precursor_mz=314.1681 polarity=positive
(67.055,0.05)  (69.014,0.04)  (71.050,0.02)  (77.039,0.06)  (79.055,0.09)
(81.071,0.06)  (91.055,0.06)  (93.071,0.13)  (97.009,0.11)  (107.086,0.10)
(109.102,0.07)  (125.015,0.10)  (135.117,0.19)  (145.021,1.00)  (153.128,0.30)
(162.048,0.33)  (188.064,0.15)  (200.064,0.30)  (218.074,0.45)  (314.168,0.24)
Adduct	[M+H]+
Neutral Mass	313.1602
Candidate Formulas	C15H21F2N3O2 (+2.0 ppm), C9H23N5O7 (+3.4 ppm), C14H26ClF2NO2 (-3.8 ppm), C15H24FN3OS (-5.1 ppm), C13H20F5N3 (+9.9 ppm); 26 CHNOPSFCl formulas within 10 ppm
Formula	C15H21F2N3O2
Precursor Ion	C15H22F2N3O2+
Fragments	218.074 C8H10F2N3O2+, 200.064 C8H8F2N3O+, 162.048 C5H6F2N3O+, 153.128 C10H17O+, 145.021 C5H3F2N2O+
Groups	amide, pyrazole
Name	5-(difluoromethyl)-N-{1-oxaspiro[5.5]undecan-4-yl}-1H-pyrazole-3-carboxamide
Smiles	O=C(NC1CCOC2(CCCCC2)C1)c1cc(C(F)F)[nH]n1
Instrument	Bruker timsTOF Pro 2
Collision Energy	stepped 20/40/60 eV
Ccs	173.4
